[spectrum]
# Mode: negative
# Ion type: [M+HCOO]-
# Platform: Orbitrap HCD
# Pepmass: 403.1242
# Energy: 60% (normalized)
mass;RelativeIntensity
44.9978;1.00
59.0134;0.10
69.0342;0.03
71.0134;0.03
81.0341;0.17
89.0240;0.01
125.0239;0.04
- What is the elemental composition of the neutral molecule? C16H22O9
- Based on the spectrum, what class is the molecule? Organic oxygen compounds > Organooxygen compounds > Carbohydrates and carbohydrate conjugates
- What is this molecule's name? Sweroside
- SMILES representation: C=CC1C(OC2OC(CO)C(O)C(O)C2O)OC=C2C(=O)OCCC21
- Anyone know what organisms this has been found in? Swertia japonica, Lonicera japonica, Gentiana lutea, among others
